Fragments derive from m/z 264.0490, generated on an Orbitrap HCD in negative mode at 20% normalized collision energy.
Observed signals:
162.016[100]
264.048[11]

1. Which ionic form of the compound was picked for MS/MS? [M-H]-
2. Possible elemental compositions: C10H10F3NO4 (+0.3 ppm), C16H11NOS (+0.5 ppm), C8H12F5NOS (+1.1 ppm), C13H9F2NO3 (+4.6 ppm); 15 CHNOPSFCl formulas within 5 ppm
3. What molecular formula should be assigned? C10H10F3NO4
4. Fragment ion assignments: 162.016 C9H2F2N-
5. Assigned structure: CC(O)(Cn1cc(C(F)(F)F)ccc1=O)C(=O)O
6. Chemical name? 2-hydroxy-2-methyl-3-[2-oxo-5-(trifluoromethyl)-1,2-dihydropyridin-1-yl]propanoic acid
